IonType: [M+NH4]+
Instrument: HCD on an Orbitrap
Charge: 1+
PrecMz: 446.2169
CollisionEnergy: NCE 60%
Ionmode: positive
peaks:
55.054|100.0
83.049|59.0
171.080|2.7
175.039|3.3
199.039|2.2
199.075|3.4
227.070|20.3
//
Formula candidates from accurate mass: C12H28F4N6O4S (+0.4 ppm), C24H28O7 (-1.0 ppm), C22H28ClF3N2O (-2.7 ppm); 77 CHNOPSFCl formulas within 5 ppm. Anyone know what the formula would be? C24H28O7. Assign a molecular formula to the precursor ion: C24H32NO7+. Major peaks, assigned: 227.070 C14H11O3+; 83.049 C5H7O+; 55.054 C4H7+. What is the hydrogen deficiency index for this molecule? 11. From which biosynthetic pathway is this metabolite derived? Shikimates and Phenylpropanoids / Coumarins. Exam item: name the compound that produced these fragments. Praeruptorin E. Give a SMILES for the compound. CC=C(C)C(=O)OC1C(OC(=O)CC(C)C)c2c(ccc3ccc(=O)oc23)OC1(C)C. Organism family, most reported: Acanthaceae.
